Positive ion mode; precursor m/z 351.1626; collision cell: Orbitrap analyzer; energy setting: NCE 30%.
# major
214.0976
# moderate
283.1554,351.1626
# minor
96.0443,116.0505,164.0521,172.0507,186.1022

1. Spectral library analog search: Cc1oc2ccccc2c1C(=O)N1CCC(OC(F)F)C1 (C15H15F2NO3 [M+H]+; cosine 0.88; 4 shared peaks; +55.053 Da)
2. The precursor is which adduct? [M+H]+
3. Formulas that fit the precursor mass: C17H20F2N4O2 (-0.3 ppm), C11H22N6O7 (+0.9 ppm), C17H28F2OS2 (+1.0 ppm), C9H22ClF3N8O (-1.1 ppm), C20H19FN4O (+3.0 ppm); 31 CHNOPSFCl formulas within 5 ppm
4. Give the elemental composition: C17H20F2N4O2
5. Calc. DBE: 9
6. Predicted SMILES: CC(C)c1c(C(=O)N2CCC(OC(F)F)C2)cnn1-c1ccccn1
